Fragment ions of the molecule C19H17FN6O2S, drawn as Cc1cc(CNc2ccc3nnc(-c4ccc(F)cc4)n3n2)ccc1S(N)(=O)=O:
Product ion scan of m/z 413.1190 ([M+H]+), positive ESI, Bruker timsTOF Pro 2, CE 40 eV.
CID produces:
strong (>30%): 413.1201 [C19H18FN6O2S+]
medium (5-30%): 103.0544 [C8H7+] 120.0811 [C8H10N+] 121.0650 199.0545 215.0733 [C11H8FN4+] 229.0765 290.0990 303.1047 [C18H12FN4+] 305.1191 315.1038 [C19H12FN4+] 316.1058 317.1067 332.1310 [C19H15FN5+] 333.1372
weak (<5%): 225.0894
Collision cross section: 191.2
